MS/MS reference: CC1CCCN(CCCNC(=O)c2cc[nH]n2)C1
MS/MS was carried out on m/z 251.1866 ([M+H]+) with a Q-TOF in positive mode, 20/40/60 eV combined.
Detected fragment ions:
94.040=0.093 "C4H4N3+"
95.024=1.000 "C4H3N2O+"
112.113=0.022 "C7H14N+"
124.051=0.212 "C5H6N3O+"
152.082=0.590 "C7H10N3O+"
251.187=0.573 "C13H23N4O+"
Collision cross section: 157.0
